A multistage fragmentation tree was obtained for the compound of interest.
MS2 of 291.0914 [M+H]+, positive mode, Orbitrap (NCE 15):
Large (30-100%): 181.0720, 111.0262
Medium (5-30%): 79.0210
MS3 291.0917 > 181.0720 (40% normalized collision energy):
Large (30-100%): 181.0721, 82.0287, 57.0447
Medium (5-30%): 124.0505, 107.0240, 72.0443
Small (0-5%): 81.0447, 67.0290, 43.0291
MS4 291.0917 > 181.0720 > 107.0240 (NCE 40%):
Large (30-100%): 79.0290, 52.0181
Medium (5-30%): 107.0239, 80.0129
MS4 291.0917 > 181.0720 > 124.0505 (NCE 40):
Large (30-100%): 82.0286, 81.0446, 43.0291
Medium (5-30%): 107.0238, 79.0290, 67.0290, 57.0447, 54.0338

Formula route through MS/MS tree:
C13H15N4O2S+ -(C6H6S)-> C7H9N4O2+ -(C2H6N2O)-> C5H3N2O+
C13H15N4O2S+ -(C6H6S)-> C7H9N4O2+ -(C2H3NO)-> C5H6N3O+
{"formula": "C13H14N4O2S", "smiles": "CC(Nc1c(C#N)c(=O)n(C)c(=O)n1C)c1ccsc1"}
